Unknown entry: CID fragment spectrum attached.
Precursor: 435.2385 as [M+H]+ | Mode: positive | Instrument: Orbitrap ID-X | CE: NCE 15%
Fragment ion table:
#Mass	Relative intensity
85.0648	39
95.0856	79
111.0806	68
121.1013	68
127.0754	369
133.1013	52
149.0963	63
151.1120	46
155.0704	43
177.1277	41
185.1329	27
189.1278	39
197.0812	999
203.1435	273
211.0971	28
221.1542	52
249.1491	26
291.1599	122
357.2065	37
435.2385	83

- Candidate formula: C24H34O7
- Which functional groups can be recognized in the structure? alcohol, methoxy, epoxide
- Structure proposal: COc1c(C)c(C(C)(O)C(O)C(C)=CC(C)=CC2(C)OC(C)C3(C)OC23)oc(=O)c1C
- What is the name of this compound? Verrucosidinol
- Known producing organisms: Penicillium aurantiogriseum
